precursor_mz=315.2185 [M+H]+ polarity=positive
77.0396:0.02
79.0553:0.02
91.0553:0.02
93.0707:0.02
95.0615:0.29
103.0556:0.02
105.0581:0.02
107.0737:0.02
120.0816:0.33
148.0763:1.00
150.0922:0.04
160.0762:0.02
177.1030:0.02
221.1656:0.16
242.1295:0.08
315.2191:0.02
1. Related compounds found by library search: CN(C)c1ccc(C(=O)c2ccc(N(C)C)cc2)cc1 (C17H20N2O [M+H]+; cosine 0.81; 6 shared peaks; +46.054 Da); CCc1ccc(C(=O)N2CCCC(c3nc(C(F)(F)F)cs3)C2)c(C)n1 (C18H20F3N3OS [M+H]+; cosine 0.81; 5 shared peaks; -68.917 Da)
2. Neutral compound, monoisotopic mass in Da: 314.2107
3. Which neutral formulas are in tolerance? C18H26N4O (+1.8 ppm), C8H24F2N10O (+3.1 ppm), C12H28F2N4O3 (-5.5 ppm); 13 CHNOPSFCl formulas within 10 ppm
4. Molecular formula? C18H26N4O
5. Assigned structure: Cc1cc(C)c(C(=O)N(Cc2cnn(C)c2)CC(C)C)c(C)n1
6. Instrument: Bruker timsTOF Pro 2
7. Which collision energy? 40 eV
8. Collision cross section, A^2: 176.5
